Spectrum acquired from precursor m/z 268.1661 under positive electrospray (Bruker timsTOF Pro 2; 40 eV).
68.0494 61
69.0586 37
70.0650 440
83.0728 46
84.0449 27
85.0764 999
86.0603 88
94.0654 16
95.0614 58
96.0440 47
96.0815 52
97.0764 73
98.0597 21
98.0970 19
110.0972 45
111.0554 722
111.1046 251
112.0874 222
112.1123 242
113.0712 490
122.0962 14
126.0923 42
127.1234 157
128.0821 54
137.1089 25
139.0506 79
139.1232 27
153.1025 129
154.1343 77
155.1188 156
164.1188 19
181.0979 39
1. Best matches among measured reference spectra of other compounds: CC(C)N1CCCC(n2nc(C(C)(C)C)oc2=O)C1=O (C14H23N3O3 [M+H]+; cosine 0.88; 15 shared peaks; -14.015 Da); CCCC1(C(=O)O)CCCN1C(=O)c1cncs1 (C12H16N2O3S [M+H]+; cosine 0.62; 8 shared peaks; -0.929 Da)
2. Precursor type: [M+H]+
3. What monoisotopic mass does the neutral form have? 267.1583
4. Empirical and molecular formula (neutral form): C13H21N3O3
5. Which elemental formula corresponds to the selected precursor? C13H22N3O3+
6. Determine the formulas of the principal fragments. 113.0712 C5H9N2O+, 111.0554 C5H7N2O+, 85.0764 C4H9N2+
7. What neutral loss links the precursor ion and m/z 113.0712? C8H13NO2
8. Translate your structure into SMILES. CCCc1nn(C2CCCN(C(C)C)C2=O)c(=O)o1
